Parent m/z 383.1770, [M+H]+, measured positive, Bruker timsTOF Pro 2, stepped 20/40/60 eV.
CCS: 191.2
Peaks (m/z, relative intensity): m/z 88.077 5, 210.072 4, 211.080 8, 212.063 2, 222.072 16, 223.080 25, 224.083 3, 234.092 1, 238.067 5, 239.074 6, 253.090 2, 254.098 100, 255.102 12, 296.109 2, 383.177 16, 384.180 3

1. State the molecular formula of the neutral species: C22H23FN2O3
2. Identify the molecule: 3-[5-fluoro-2-(4-methoxyphenyl)-1H-indol-3-yl]-1-(morpholin-4-yl)propan-1-one
3. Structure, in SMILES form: COc1ccc(-c2[nH]c3ccc(F)cc3c2CCC(=O)N2CCOCC2)cc1
